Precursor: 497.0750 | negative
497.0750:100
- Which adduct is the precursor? [M-H]-
- Formula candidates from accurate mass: C13H17F3N10O4S2 (-1.0 ppm), C31H12F2N2O3 (+1.4 ppm), C25H23ClN2O3S2 (-3.2 ppm), C20H15ClN8O6 (+4.0 ppm); 287 CHNOPSFCl formulas within 5 ppm
- Which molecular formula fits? C25H23ClN2O3S2
- Instrument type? Orbitrap ID-X
- Which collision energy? NCE 20
